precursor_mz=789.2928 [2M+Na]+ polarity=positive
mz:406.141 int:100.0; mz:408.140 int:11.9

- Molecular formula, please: C17H25N3O5S
- Instrument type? Bruker timsTOF Pro 2
- Collision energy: 60 eV
- Collision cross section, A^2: 269.1
